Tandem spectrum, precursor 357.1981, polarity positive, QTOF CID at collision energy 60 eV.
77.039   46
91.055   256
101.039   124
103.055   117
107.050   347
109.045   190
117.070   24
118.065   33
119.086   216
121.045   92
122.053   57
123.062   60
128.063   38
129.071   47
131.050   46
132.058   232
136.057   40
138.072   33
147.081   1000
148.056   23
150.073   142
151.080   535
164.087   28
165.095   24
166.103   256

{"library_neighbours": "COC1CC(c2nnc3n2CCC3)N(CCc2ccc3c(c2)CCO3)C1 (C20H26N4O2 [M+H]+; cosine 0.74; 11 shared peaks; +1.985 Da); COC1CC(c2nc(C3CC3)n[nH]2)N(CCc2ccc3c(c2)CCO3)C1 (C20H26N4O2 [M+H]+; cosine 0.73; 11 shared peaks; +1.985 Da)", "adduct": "[M+H]+", "neutral_mass": "356.1900", "formula": "C21H25FN2O2", "diagnostic_ions": "109.045 = fluorobenzyl; 77.039 = phenyl", "groups": "amide, phenol, tertiary amine, benzene ring, aryl fluoride", "smiles": "CN(C)CC(NC(=O)C1CCCc2c(O)cccc21)c1ccc(F)cc1"}
